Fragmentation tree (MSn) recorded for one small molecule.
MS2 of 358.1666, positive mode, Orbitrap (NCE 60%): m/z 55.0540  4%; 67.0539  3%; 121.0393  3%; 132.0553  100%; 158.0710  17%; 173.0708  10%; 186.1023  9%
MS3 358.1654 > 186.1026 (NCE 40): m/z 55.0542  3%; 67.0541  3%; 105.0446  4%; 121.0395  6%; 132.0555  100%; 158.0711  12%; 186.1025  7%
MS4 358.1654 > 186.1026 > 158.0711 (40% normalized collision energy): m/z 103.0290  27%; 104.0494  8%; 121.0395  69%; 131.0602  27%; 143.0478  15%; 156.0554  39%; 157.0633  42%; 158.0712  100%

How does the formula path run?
C21H20N5O+ -(C10H8N2O)-> C11H12N3+ -(C2H4)-> C9H8N3+
adduct: [M+H]+
formula: C21H19N5O
smiles: N#Cc1ccnc(N2CCC(n3nc(-c4ccccc4)ccc3=O)CC2)c1
